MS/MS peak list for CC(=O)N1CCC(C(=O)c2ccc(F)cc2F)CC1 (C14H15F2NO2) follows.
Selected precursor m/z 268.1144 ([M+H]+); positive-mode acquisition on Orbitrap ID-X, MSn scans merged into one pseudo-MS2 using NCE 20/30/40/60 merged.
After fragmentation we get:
80.0493 <8> [C5H6N+], 127.0352 <13> [C7H5F2+], 141.0145 <22> [C7H3F2O+], 164.0431 <14> [C10H6F2+], 179.0666 <6> [C11H9F2+], 208.0932 <33> [C12H12F2N+], 226.1038 <100> [C12H14F2NO+], 268.1144 <40> [C14H16F2NO2+]
